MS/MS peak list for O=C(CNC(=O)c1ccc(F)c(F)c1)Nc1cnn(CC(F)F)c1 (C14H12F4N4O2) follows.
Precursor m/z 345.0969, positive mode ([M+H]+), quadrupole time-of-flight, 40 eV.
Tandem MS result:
113.0200:10 121.0580:4 141.0152:100 148.0687:14 160.0686:4
Collision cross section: 182.2
